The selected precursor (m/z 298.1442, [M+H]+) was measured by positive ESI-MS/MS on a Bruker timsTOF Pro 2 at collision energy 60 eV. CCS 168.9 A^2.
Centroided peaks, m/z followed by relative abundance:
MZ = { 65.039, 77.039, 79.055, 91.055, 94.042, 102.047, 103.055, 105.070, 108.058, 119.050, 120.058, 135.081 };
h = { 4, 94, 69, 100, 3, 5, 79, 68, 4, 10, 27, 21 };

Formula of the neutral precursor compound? C18H19NO3
Candidate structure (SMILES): COc1ccc(CCNC(=O)C2Cc3ccccc3O2)cc1
